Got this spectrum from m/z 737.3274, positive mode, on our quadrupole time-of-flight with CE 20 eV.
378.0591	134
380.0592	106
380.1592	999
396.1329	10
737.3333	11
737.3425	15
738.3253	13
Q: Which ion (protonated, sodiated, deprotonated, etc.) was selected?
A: [2M+Na]+
Q: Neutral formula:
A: C19H23N3O4
